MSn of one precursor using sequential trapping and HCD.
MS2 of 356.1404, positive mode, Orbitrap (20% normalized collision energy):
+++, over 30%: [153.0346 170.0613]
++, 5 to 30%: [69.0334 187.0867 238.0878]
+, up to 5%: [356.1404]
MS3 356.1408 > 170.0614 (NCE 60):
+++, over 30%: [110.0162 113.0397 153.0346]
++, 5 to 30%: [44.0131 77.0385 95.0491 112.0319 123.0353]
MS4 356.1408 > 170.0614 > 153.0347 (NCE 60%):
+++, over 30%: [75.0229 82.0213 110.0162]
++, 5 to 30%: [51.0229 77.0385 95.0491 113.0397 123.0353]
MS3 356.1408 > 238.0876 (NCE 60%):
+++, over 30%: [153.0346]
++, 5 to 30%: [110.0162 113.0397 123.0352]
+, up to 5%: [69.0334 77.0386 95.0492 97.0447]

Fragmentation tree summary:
C19H19FN3O3+ -(C11H10N2O)-> C8H9FNO2+ -(H3N)-> C8H6FO2+
State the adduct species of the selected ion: [M+H]+. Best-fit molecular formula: C19H18FN3O3. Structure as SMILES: COc1ccc(C(=O)NCC(C)c2nc(-c3ccccc3)no2)c(F)c1.
